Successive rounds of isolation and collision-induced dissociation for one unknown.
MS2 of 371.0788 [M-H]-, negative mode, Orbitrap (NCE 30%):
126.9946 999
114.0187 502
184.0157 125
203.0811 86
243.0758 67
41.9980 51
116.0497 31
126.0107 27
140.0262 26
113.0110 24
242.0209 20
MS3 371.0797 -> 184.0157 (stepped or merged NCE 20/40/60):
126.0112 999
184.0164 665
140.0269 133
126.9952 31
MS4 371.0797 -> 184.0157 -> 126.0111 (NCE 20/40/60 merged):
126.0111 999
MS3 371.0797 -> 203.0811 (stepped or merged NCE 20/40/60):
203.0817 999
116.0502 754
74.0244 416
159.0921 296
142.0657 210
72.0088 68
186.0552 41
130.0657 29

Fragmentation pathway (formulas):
C19H16ClN2O4- -(C11H9NO2)-> C8H7ClNO2- -(C2H2O2)-> C6H5ClN-
C19H16ClN2O4- -(C8H5ClO2)-> C11H11N2O2-
Chemical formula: C19H17ClN2O4. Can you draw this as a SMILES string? O=C(COc1ccc(Cl)cc1)NC(Cc1c[nH]c2ccccc12)C(=O)O.
